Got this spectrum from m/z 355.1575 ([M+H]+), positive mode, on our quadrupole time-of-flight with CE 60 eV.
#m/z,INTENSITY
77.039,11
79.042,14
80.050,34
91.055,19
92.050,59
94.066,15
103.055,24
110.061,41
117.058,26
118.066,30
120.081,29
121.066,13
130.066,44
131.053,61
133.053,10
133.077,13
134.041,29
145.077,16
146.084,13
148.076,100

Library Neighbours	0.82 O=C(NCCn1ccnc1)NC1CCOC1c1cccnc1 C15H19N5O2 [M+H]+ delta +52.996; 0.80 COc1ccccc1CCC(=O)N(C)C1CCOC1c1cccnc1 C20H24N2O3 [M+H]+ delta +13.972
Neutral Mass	354.1492
Formula	C19H19FN4O2
Precursor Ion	C19H20FN4O2+
Groups	nitrile; urea; benzene ring; pyridine; aryl fluoride
Smiles	CN(C(=O)NCc1ccc(C#N)c(F)c1)C1CCOC1c1cccnc1
